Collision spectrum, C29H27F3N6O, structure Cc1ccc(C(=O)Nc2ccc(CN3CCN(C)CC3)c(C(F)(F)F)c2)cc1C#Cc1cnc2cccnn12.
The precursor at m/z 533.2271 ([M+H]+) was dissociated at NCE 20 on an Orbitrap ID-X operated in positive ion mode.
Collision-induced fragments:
99.091	5
101.107	100
260.082	78
433.128	12
533.228	14
